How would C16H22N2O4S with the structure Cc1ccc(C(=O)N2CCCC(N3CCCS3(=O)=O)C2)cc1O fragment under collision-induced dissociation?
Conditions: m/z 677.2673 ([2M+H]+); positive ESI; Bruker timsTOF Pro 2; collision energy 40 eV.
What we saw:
big peaks: 339.138 [C16H23N2O4S+] | mid-size peaks: 135.045 [C8H7O2+] | small peaks: 218.117 [C13H16NO2+]
